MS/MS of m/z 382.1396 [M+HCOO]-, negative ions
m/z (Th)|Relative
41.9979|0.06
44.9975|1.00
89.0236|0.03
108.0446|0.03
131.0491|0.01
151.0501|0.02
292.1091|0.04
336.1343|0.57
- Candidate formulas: C14H28ClN3S2 (+0.2 ppm), C12H16FN9O2 (+0.9 ppm), C11H23N5O5S (-1.8 ppm), C19H19N3O3 (-3.7 ppm), C11H21ClFN7O2 (-4.5 ppm); 26 CHNOPSFCl formulas within 5 ppm
- Which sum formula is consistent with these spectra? C19H19N3O3
- What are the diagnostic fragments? 41.9979 = cyanate
- Translate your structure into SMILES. Cc1ccc(-c2nc(CCNC(=O)c3ccc(=O)n(C)c3)co2)cc1
- Instrument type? Orbitrap ID-X
- Collision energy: stepped or merged NCE 15/20/60
